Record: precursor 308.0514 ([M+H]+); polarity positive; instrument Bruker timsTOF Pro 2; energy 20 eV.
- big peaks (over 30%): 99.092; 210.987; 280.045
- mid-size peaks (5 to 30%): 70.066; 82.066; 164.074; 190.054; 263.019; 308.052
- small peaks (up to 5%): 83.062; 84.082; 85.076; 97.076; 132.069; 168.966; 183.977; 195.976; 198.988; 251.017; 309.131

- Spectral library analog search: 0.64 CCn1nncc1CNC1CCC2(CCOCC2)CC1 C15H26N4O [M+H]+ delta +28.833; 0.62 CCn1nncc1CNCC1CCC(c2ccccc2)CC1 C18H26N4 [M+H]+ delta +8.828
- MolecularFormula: C12H14BrN5
- Single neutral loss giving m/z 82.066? C7H7BrN4
- Characteristic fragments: 70.066 = pyrrolinium (proline/pyrrolidine immonium)
- Structure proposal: Brc1ccc(-c2nnn(CC3CCNC3)n2)cc1
